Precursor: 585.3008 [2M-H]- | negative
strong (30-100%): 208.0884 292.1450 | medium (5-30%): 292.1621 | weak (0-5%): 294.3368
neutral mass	293.1528
formula	C18H19N3O
fragments	292.1450 C18H18N3O-; 208.0884 C13H10N3-
smiles	CC(C)CC(=O)Nc1cccc(-c2nc3ccccc3[nH]2)c1
instrument	Bruker timsTOF Pro 2
collision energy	60 eV
ccs	252.3
